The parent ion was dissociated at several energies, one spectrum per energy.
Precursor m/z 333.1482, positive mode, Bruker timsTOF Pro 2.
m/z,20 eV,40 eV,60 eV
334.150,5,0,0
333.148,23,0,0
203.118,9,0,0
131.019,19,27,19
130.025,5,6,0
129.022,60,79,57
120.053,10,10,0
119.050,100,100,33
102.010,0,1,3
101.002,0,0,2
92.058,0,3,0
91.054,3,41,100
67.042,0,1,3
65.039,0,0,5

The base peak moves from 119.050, C8H7O+, at the lowest energy to 91.054, C7H7+, at the highest.
adduct: [M+H]+
fragments: 129.022 C5H6ClN2+, 119.050 C8H7O+, 91.054 C7H7+
formula: C17H21ClN4O
smiles: Cc1ccc(C(=O)N2CCN(Cc3c(Cl)cnn3C)CC2)cc1
